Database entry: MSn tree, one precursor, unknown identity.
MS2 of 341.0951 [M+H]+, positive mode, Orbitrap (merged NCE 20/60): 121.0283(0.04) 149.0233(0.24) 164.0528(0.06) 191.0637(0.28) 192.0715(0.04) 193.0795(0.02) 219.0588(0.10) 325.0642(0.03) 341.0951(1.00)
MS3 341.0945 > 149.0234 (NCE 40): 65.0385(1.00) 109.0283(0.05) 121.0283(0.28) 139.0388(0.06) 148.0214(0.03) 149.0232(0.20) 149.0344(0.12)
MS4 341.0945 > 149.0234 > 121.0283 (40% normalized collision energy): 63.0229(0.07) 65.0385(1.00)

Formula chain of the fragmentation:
C18H17N2O3S+ -(C10H12N2S)-> C8H5O3+ -(CO)-> C7H5O2+
FORMULA: C18H16N2O3S
NAME: (3-amino-4,5,6-trimethylthieno[2,3-b]pyridin-2-yl)(1,3-benzodioxol-5-yl)methanone
SMILES: c12c(C)c(C)c(C)nc1sc(C(=O)c1ccc3c(c1)OCO3)c2N
